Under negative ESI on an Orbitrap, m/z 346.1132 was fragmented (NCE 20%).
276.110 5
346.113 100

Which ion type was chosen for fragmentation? [M-H]-. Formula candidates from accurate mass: C13H16F3N5O3 (-0.1 ppm), C8H17ClF3N9O (+2.3 ppm), C12H23F2NO6S (-2.7 ppm), C14H21NO9 (-3.3 ppm), C18H21NO4S (+3.9 ppm); 36 CHNOPSFCl formulas within 5 ppm. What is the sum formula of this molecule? C13H16F3N5O3. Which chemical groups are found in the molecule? alcohol; tertiary amine; pyrrolidine; imidazole; pyrimidine; trifluoromethyl. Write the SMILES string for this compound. Cn1c(=O)c2[nH]c(CN3CCC(O)(C(F)(F)F)C3)nc2n(C)c1=O.
